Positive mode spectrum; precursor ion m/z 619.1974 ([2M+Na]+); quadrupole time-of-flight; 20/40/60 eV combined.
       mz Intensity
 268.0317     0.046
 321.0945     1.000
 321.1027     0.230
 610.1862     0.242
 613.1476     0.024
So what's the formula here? C13H13F3N4O.
